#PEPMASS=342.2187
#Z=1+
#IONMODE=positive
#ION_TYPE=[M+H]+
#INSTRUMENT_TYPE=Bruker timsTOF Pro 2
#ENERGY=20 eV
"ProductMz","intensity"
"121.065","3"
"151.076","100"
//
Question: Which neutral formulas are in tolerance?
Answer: C15H30F3N3S (+0.5 ppm), C10H28FN9OS (-2.1 ppm), C20H27N3O2 (+3.2 ppm), C14H32ClN3O4 (+9.6 ppm); 27 CHNOPSFCl formulas within 10 ppm
Question: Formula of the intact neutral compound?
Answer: C20H27N3O2
Question: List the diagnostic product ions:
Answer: 121.065 = methoxybenzyl
Question: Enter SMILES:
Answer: COc1ccc(CNC2CCN(Cc3ccncc3)CC2)c(OC)c1
